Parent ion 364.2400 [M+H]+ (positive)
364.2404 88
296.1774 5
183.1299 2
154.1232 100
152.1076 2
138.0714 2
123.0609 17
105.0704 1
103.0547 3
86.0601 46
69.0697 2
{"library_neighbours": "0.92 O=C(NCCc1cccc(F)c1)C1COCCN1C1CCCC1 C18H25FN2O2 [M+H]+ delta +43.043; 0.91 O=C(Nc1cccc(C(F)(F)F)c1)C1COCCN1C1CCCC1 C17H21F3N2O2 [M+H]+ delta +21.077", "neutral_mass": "363.2322", "candidate_formulas": "C20H30FN3O2 (+1.4 ppm), C18H35FNO3P (-3.1 ppm), C15H33N5O3S (+6.4 ppm), C17H34FN3O2S (-7.9 ppm), C18H29F4N3 (+8.2 ppm); 23 CHNOPSFCl formulas within 10 ppm", "formula": "C20H30FN3O2", "precursor_ion": "C20H31FN3O2+", "fragments": "296.1774 C15H23FN3O2+, 154.1232 C9H16NO+, 123.0609 C8H8F+, 86.0601 C4H8NO+", "rdbe": "7", "smiles": "CN(C)Cc1cc(CNC(=O)C2COCCN2C2CCCC2)ccc1F", "name": "4-cyclopentyl-N-({3-[(dimethylamino)methyl]-4-fluorophenyl}methyl)morpholine-3-carboxamide", "instrument": "Bruker timsTOF Pro 2", "collision_energy": "20/40/60 eV combined", "ccs": "182.8"}
